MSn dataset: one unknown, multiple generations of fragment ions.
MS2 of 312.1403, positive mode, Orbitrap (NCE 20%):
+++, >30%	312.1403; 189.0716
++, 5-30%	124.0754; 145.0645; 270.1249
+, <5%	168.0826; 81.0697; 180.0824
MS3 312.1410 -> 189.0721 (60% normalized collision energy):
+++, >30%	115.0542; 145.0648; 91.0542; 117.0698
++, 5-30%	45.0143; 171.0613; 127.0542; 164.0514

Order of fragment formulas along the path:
C17H19BNO4+ -(C7H9NO)-> C10H10BO3+
{"adduct": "[M+H-H2O]+", "formula": "C17H20BNO5", "smiles": "O=C(NC(Cc1coc2ccccc12)B(O)O)C1CC2CCC1O2"}
